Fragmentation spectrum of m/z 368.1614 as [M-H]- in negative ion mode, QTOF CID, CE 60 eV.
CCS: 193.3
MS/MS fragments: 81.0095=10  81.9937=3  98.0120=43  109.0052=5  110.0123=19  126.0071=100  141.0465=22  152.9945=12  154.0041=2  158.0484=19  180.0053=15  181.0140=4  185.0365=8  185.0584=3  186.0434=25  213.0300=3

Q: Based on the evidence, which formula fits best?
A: C20H23N3O4
Q: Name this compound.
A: 5-methoxy-6-{1-phenyl-2-azaspiro[3.5]nonane-2-carbonyl}-1,2,3,4-tetrahydropyrimidine-2,4-dione
Q: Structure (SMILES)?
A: COc1c(C(=O)N2CC3(CCCCC3)C2c2ccccc2)[nH]c(=O)[nH]c1=O
